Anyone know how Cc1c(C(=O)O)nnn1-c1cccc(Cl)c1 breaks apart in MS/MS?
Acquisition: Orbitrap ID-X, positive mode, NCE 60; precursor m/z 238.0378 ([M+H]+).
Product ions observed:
83.013	10
102.046	17
111.000	10	C6H4Cl+
119.049	9
128.049	17
129.010	64
129.045	10
129.057	19
130.065	12
139.006	50
152.026	100
164.026	10
